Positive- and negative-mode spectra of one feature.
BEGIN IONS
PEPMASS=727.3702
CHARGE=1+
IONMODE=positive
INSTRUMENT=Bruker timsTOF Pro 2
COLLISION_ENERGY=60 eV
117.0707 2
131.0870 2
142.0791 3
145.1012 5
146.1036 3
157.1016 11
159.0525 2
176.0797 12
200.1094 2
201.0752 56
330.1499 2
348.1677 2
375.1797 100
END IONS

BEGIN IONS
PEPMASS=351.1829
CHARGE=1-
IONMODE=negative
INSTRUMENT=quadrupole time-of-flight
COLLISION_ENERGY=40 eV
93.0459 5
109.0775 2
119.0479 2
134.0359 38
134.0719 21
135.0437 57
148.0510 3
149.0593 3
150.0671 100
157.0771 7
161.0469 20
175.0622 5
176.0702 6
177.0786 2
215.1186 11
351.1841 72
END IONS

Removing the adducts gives 352.1905 from 727.3702 as [2M+Na]+; 352.1902 from 351.1829 as [M-H]-.
Elemental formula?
C20H24N4O2
Which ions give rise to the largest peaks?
from the [2M+Na]+ precursor, 375.1797 C20H24N4NaO2+; 201.0752 C8H10N4NaO+; 157.1016 C12H13+; 145.1012 C11H13+
SMILES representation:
Cc1ccc(C2(c3noc(-c4cc(C(C)C)[nH]n4)n3)CCOCC2)cc1
